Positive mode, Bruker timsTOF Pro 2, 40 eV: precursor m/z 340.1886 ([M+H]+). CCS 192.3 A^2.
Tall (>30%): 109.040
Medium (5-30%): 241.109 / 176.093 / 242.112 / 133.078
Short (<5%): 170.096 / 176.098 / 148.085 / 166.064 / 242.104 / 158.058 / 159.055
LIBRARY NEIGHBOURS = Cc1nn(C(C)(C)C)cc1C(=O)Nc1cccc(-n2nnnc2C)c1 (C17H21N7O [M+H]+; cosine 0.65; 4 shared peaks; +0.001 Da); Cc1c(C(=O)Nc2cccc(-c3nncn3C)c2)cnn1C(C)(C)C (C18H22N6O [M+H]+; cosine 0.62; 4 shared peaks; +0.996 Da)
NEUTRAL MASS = 339.1808
CANDIDATE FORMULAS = C19H24F3NO (+1.0 ppm), C17H21N7O (+1.7 ppm), C22H23F2N (+4.3 ppm), C12H21F4N7 (+5.5 ppm); 34 CHNOPSFCl formulas within 10 ppm
FORMULA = C17H21N7O
PRECURSOR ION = C17H22N7O+
FRAGMENTS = 176.093 C8H10N5+, 133.078 C8H9N2+, 109.040 C5H5N2O+
GROUPS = amide, benzene ring, pyrazole
SMILES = Cc1cc(C(=O)Nc2cccc(-c3nnnn3C)c2)nn1C(C)(C)C
